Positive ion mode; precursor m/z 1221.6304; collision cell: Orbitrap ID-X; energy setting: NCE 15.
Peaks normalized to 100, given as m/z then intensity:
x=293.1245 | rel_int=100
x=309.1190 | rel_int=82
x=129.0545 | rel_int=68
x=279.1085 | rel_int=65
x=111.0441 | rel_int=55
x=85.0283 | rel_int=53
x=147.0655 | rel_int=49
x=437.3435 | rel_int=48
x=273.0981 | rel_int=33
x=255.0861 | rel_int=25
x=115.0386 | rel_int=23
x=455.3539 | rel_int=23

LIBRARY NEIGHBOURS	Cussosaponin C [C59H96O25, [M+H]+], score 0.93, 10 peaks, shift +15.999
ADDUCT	[M+H]+
FORMULA	C59H96O26
CLASS	Lipids and lipid-like molecules > Prenol lipids > Terpene glycosides
NP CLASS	Terpenoids > Triterpenoids
NAME	Anemoside B4
SMILES	C1(OC2C(OC3CCC4(C)C(CCC5(C)C4CCC4C6C(C(=C)C)CCC6(C(=O)OC6OC(COC7OC(CO)C(OC8OC(C)C(O)C(O)C8O)C(O)C7O)C(O)C(O)C6O)CCC45C)C3(C)CO)OCC(O)C2O)OC(C)C(O)C(O)C1O
MAIN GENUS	Pulsatilla
